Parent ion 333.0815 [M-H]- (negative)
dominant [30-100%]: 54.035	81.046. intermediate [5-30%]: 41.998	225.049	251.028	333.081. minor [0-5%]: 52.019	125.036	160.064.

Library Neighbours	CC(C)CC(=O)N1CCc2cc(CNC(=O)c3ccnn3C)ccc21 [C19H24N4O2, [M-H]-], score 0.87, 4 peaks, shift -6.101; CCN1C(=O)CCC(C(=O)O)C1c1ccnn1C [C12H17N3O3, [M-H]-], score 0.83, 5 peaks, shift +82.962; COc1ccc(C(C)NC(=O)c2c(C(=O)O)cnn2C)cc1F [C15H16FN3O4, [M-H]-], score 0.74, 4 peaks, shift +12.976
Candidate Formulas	C18H14N4OS (-0.2 ppm), C18H20ClO2P (-0.5 ppm), C9H20ClFN4O4S (+3.0 ppm), C16H21Cl2FO2 (-4.5 ppm), C12H16ClF5N2O (+4.9 ppm); 43 CHNOPSFCl formulas within 5 ppm
Formula	C18H14N4OS
Precursor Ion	C18H13N4OS-
Smiles	Cn1nccc1C(=O)Nc1ccc(-c2nc3ccccc3s2)cc1
Instrument	Orbitrap ID-X
Collision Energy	45% (normalized)
